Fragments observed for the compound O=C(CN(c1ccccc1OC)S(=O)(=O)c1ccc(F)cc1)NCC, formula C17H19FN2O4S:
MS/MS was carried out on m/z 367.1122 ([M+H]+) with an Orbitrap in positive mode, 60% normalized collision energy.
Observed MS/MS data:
Peak m/z | relative abundance | annotation
108.081 | 2 | C7H10N+
118.065 | 2 | C8H8N+
120.044 | 6 | C7H6NO+
121.052 | 36 | C7H7NO+
136.075 | 100 | C8H10NO+
